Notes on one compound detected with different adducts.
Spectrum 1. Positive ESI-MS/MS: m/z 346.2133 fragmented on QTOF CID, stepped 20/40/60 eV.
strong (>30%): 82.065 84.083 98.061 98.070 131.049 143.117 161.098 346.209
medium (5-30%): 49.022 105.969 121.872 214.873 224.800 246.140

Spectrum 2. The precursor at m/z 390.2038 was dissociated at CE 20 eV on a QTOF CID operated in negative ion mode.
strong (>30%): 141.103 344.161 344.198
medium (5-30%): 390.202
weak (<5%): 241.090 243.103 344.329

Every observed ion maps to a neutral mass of 345.2060 from 346.2133 as [M+H]+; 345.2056 from 390.2038 as [M+HCOO]-.
Q: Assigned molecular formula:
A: C19H27N3O3
Q: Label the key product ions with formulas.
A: from the [M+HCOO]- precursor, 344.198 C19H26N3O3-, 141.103 C7H13N2O-
Q: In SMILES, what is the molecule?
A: c1(C2CC(NC(=O)N3CCC(NC(C)=O)CC3)C2)cccc(OC)c1
